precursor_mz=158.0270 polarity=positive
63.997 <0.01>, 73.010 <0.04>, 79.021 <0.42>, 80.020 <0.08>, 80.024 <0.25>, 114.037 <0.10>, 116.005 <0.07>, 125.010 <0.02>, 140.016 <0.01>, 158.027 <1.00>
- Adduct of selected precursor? [M+H]+
- Formula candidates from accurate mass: C6H7NO2S (-0.2 ppm), C4HF2N5 (-1.8 ppm)
- Based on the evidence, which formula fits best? C6H7NO2S
- What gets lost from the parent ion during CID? CO2 (carbon dioxide) to 114.037
- Identity: 2,4-Dimethylthiazole-5-carboxylic acid
- Top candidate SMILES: c1(C)nc(C)c(C(=O)O)s1
- Which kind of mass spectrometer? Orbitrap ID-X
- CE: 20% (normalized)
